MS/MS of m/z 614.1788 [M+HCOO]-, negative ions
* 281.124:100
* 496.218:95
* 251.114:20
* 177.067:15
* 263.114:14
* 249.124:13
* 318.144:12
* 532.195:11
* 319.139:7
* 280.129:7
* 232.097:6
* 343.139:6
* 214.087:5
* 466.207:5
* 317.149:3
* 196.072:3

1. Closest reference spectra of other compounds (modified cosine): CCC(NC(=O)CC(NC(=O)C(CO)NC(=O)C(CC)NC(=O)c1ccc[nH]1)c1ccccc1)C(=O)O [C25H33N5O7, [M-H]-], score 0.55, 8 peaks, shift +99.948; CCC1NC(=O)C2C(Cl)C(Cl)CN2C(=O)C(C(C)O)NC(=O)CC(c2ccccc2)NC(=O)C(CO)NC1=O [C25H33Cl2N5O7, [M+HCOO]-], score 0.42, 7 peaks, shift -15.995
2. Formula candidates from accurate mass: C25H33Cl2N5O6 (-0.3 ppm), C30H28N5O5P (-3.9 ppm), C30H30F2NO6P (+4.8 ppm); 282 CHNOPSFCl formulas within 5 ppm
3. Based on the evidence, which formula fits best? C25H33Cl2N5O6
4. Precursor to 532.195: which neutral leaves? CH3ClO2
5. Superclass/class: Organic acids and derivatives > Peptidomimetics > Hybrid peptides
6. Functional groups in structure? lactam, alcohol, benzene ring, pyrrolidine
7. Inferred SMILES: CCC1NC(=O)C2C(Cl)C(Cl)CN2C(=O)C(CC)NC(=O)CC(c2ccccc2)NC(=O)C(CO)NC1=O
8. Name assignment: actinc
9. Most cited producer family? Asteraceae
10. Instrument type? Orbitrap ID-X
11. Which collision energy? NCE 20%
